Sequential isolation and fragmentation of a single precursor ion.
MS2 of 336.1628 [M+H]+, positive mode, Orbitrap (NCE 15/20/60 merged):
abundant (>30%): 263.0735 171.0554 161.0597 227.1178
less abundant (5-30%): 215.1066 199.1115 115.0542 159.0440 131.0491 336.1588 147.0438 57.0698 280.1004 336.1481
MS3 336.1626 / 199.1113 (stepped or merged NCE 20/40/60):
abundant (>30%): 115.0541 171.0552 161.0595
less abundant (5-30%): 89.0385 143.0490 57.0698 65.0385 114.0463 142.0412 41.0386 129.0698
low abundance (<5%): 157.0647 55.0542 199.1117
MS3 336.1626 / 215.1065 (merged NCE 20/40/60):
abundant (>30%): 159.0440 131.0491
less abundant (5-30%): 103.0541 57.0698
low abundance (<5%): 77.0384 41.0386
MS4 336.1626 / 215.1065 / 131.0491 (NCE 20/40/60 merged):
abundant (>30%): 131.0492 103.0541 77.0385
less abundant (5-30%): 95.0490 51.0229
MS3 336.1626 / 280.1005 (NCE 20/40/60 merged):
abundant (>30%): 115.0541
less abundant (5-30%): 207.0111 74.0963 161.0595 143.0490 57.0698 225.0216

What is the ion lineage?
C18H26NO3S+, minus C4H11NO2S gives C14H15O+
C18H26NO3S+, minus C4H8 gives C14H18NO3S+
1. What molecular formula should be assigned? C18H25NO3S
2. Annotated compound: 6-butoxy-N-isobutyl-2-naphthalenesulfonamide
3. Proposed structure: c1cc2cc(S(=O)(=O)NCC(C)C)ccc2cc1OCCCC
